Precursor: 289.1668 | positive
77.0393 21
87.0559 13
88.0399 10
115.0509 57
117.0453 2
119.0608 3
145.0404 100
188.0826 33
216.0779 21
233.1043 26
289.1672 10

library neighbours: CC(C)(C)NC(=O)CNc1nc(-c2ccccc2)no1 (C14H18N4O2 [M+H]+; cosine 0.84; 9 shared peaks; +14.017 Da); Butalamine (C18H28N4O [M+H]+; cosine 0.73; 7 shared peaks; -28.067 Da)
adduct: [M+H]+
formula: C15H20N4O2
precursor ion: C15H21N4O2+
neutral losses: C4H8 (butene) to 233.1043
groups: amide; benzene ring
smiles: CN(CC(=O)NC(C)(C)C)c1nc(-c2ccccc2)no1
instrument: Bruker timsTOF Pro 2
collision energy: stepped 20/40/60 eV
ccs: 170.3
